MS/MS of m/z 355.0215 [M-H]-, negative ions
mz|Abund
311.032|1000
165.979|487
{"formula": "C17H12N2O3S2", "precursor_ion": "C17H11N2O3S2-", "smiles": "O=C(O)C1CN(C(=O)c2csc(-c3ccsc3)n2)c2ccccc21", "instrument": "Bruker timsTOF Pro 2", "collision_energy": "stepped 20/40/60 eV", "ccs": "207.5"}
